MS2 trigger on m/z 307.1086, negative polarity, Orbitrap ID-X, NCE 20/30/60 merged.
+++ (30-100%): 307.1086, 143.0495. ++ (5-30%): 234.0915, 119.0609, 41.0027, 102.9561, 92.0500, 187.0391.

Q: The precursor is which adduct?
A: [M-H]-
Q: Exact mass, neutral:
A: 308.1161
Q: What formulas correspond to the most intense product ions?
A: 187.0391 C11H7O3-; 143.0495 C10H7O-; 119.0609 C7H7N2-; 92.0500 C6H6N-
Q: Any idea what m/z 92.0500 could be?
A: C6H6N-
Q: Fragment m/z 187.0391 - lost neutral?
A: C7H8N2
Q: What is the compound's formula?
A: C18H16N2O3
Q: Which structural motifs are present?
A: carboxylic acid; secondary amine; benzene ring; pyridine; furan
Q: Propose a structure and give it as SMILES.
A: O=C(O)c1cccc(-c2ccc(CNCc3cccnc3)o2)c1
